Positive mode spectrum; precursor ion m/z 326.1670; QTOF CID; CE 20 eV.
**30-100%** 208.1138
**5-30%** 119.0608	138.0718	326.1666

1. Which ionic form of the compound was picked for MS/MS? [M+H]+
2. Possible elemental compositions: C19H20FN3O (+2.1 ppm), C22H19N3 (+5.6 ppm), C14H26F2NO3P (-6.5 ppm); 30 CHNOPSFCl formulas within 10 ppm
3. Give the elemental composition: C19H20FN3O
4. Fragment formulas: 208.1138 C12H15FNO+; 138.0718 C8H9FN+; 119.0608 C7H7N2+
5. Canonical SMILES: CCCC(=O)NC(Cn1cnc2ccccc21)c1ccc(F)cc1
